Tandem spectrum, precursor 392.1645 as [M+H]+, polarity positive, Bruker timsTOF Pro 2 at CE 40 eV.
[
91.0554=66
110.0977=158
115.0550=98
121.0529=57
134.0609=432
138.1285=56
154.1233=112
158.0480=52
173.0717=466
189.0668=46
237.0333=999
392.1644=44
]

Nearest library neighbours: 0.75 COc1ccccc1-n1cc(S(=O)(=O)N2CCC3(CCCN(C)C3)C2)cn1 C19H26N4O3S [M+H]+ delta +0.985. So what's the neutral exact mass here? 391.1566. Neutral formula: C19H25N3O4S. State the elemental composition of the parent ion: C19H26N3O4S+. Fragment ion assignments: 173.0717 C10H9N2O+; 154.1233 C9H16NO+; 110.0977 C7H12N+. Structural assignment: COc1ccccc1-n1cc(S(=O)(=O)N2CCCC3(CCOCC3)C2)cn1.
